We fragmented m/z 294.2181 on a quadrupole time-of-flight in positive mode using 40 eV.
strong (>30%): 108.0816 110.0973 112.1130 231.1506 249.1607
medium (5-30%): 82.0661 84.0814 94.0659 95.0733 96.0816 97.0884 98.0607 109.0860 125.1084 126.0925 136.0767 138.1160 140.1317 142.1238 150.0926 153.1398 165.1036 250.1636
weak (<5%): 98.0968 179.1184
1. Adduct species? [M+H]+
2. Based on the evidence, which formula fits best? C16H27N3O2
3. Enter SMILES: CN(C)CC1(O)CCN(Cc2noc3c2CCCC3)CC1
4. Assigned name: 4-[(dimethylamino)methyl]-1-[(4,5,6,7-tetrahydro-1,2-benzoxazol-3-yl)methyl]piperidin-4-ol
